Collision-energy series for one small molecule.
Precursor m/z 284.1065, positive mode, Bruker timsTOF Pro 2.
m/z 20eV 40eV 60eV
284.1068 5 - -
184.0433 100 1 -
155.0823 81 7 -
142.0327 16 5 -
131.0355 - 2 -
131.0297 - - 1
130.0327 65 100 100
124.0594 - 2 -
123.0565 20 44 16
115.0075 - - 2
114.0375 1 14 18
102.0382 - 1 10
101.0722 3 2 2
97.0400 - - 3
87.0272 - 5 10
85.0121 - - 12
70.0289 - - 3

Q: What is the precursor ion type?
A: [M+H]+
Q: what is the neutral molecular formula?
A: C12H17N3O3S
Q: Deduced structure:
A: COC(C)c1noc(CCn2c(C)c(C)sc2=O)n1
